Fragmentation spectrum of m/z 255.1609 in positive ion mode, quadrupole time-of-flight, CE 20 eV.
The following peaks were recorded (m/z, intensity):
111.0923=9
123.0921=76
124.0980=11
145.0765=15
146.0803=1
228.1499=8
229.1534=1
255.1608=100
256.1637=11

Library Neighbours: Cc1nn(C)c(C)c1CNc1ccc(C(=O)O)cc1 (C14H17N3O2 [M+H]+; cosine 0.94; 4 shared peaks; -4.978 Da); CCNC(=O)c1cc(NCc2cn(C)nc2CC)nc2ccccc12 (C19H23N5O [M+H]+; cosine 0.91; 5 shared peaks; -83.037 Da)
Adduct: [M+H]+
Formula: C15H18N4
Precursor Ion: C15H19N4+
Fragments: 228.1499 C14H18N3+, 145.0765 C9H9N2+, 123.0921 C7H11N2+, 111.0923 C6H11N2+
Groups: aniline nitrogen; nitrile; benzene ring; pyrazole
Smiles: Cn1cc(CNc2ccc(CC#N)cc2)c(CC)n1
Name: 2-(4-{[(3-ethyl-1-methyl-1H-pyrazol-4-yl)methyl]amino}phenyl)acetonitrile
